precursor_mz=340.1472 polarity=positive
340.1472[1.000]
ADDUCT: [M+H]+
FORMULA: C19H21N3OS
INSTRUMENT: Orbitrap ID-X
COLLISION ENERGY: NCE 15%
